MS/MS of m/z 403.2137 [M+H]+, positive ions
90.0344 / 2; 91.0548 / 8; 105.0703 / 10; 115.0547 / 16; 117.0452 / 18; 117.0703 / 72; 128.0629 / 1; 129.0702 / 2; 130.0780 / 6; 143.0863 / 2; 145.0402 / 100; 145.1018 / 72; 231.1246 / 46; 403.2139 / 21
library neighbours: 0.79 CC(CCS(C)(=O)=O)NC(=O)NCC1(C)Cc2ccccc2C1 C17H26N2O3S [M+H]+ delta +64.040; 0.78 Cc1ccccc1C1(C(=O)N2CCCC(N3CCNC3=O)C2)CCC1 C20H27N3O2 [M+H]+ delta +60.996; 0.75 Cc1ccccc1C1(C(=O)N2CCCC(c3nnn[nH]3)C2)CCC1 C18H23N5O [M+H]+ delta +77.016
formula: C24H26N4O2
fragments: 145.1018 C11H13+; 145.0402 C8H5N2O+; 117.0703 C9H9+
rdbe: 14
groups: amide; benzene ring; piperazine; imidazole
name: 5-{4-[1-(2-methylphenyl)cyclobutanecarbonyl]piperazine-1-carbonyl}-1H-1,3-benzodiazole
smiles: Cc1ccccc1C1(C(=O)N2CCN(C(=O)c3ccc4[nH]cnc4c3)CC2)CCC1
instrument: Bruker timsTOF Pro 2
collision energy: 20/40/60 eV combined
ccs: 202.9
